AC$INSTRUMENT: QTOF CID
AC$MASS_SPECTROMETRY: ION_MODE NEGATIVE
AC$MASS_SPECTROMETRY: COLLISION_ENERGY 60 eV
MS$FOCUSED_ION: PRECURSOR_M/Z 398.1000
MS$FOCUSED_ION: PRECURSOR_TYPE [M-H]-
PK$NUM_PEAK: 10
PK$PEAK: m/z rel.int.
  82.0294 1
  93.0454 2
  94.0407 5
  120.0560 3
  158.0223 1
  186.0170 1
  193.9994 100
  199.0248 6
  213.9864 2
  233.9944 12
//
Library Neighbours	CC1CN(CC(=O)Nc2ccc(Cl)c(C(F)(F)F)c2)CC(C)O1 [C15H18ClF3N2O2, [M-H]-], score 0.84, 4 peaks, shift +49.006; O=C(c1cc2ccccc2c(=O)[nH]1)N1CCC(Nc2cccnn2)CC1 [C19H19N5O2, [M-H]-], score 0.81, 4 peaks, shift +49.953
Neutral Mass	399.1074
Formula	C17H17ClF3N5O
Fragments	233.9944 C9H4ClF3NO-, 193.9994 C7H4ClF3N-, 94.0407 C4H4N3-
Smiles	O=C(CN1CCN(c2cnccn2)CC1)Nc1ccc(Cl)c(C(F)(F)F)c1
